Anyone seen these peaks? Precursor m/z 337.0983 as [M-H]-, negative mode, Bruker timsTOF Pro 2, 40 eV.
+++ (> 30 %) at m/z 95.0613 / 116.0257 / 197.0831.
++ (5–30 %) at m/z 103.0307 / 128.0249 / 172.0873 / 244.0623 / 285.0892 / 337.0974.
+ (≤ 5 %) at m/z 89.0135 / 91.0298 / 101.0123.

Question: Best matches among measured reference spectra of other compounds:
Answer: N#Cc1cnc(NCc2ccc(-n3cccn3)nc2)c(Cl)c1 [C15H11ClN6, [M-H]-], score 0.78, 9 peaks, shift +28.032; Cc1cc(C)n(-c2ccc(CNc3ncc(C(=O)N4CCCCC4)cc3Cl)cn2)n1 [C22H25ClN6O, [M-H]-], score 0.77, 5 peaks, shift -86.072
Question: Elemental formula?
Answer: C17H15ClN6
Question: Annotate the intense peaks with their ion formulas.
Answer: 128.0249 C7H2N3-, 116.0257 C6H2N3-, 95.0613 C5H7N2-
Question: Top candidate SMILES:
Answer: Cc1cc(C)n(-c2ccc(CNc3ncc(C#N)cc3Cl)cn2)n1
Question: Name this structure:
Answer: 5-chloro-6-({[6-(3,5-dimethyl-1H-pyrazol-1-yl)pyridin-3-yl]methyl}amino)pyridine-3-carbonitrile
